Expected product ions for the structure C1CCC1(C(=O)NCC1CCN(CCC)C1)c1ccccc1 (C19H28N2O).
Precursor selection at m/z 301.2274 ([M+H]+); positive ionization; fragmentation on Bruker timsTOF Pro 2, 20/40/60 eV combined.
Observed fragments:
<mz_values>77.039 91.055 103.055 112.113 115.055 116.063 124.113 126.128 129.070 131.086 273.196 283.217 301.228</mz_values>
<intensity_values>0.05 0.30 0.44 0.02 0.03 0.06 0.05 0.06 0.05 0.49 0.09 0.02 1.00</intensity_values>
CCS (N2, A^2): 173.5
